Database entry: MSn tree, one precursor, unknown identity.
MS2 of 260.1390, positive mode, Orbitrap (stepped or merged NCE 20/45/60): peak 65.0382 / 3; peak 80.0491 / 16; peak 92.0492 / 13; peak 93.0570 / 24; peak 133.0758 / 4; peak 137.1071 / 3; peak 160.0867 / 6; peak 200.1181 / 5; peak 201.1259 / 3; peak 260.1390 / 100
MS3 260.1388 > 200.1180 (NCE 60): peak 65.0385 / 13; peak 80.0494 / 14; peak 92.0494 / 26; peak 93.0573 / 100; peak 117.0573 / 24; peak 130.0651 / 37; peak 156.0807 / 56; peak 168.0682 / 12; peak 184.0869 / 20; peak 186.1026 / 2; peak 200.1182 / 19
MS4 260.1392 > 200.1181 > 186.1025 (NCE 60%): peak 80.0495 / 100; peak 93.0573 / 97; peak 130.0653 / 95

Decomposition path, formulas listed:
C14H18N3O2+ -(C2H4O2)-> C12H14N3+ -(CH2)-> C11H12N3+
1. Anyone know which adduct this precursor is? [M+H]+
2. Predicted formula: C14H17N3O2
3. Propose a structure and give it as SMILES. CC(C)(C)c1cc(C(=O)O)nn1Cc1cccnc1
